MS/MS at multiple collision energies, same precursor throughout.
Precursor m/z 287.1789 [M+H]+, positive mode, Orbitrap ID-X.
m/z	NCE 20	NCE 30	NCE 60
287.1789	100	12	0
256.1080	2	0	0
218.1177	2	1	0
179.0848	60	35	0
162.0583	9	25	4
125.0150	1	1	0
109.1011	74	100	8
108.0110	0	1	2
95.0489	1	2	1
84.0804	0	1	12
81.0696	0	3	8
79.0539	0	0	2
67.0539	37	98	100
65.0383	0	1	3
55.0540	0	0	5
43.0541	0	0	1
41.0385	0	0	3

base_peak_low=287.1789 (C14H27N2O2S+); base_peak_high=67.0539 (C5H7+)
Which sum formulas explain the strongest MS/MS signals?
179.0848 C6H15N2O2S+; 162.0583 C6H12NO2S+; 109.1011 C8H13+; 84.0804 C5H10N+; 67.0539 C5H7+
Proposed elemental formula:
C14H26N2O2S
Canonical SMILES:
CS(=O)(=O)N1CCCC(NC2CCC23CCCC3)C1
